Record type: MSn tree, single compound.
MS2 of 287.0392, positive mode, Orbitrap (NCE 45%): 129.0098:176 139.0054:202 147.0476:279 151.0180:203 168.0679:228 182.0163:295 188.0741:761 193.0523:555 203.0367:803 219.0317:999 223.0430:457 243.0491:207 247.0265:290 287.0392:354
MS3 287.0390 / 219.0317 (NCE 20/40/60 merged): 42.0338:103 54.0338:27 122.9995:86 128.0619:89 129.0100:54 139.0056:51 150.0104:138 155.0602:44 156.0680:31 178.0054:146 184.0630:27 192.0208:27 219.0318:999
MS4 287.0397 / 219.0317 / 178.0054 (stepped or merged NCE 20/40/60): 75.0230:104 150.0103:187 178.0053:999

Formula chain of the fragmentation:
C12H10ClF2N2O2+, minus CH2F2O gives C11H8ClN2O+, minus C2H3N gives C9H5ClNO+
PRECURSOR_TYPE: [M+H]+
Write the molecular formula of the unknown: C12H9ClF2N2O2
Give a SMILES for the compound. Clc1cccc(-n2nc(C)c(C(=O)O)c2C(F)F)c1
